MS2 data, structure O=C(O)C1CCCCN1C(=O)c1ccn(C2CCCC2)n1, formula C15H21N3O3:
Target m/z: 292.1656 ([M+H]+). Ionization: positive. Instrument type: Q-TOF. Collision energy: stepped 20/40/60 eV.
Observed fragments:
Mz 84.081 rel_int 158 assignment C5H10N+
Mz 95.025 rel_int 928 assignment C4H3N2O+
Mz 163.087 rel_int 1000 assignment C9H11N2O+
Mz 246.161 rel_int 322 assignment C14H20N3O+
Mz 274.156 rel_int 34 assignment C15H20N3O2+
Mz 292.167 rel_int 455 assignment C15H22N3O3+
